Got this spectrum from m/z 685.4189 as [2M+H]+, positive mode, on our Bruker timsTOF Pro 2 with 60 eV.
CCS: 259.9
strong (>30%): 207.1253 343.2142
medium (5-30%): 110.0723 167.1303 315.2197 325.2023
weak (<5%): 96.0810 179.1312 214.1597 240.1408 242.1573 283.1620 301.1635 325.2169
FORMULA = C19H26N4O2
PRECURSOR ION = C38H53N8O4+
SMILES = CC(C)c1cccc(OCC(=O)N2CCC(c3nncn3C)CC2)c1
